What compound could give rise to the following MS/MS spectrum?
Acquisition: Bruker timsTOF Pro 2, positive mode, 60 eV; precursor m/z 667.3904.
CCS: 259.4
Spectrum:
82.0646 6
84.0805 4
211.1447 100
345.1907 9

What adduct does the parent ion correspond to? [2M+Na]+. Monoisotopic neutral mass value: 322.2005. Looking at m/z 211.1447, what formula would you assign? C11H19N2O2+. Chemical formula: C16H26N4O3. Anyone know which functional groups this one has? amide; tertiary amine; pyrrolidine. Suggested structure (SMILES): CC(C)c1nc(C2CCCN2CC(=O)NCC2CCOC2)no1.
